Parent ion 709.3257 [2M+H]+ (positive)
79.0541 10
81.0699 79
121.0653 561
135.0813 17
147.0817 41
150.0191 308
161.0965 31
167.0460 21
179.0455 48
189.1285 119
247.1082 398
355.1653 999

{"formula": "C20H22N2O4", "smiles": "COc1ccc(C2CCCCCN2C(=O)c2ccc([N+](=O)[O-])cc2)cc1", "instrument": "Bruker timsTOF Pro 2", "collision_energy": "20/40/60 eV combined", "ccs": "263.5"}
